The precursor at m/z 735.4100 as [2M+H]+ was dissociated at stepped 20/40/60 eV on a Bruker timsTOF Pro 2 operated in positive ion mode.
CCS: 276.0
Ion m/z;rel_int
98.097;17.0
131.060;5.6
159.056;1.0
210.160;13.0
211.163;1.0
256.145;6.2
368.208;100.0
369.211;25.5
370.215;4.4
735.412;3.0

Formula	C20H25N5O2
Precursor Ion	C40H51N10O4+
Fragments	368.208 C20H26N5O2+; 210.160 C11H20N3O+; 98.097 C6H12N+
Smiles	CC(C)c1nc(C2CCCCCN2C(=O)Cc2c[nH]c3ncccc23)no1
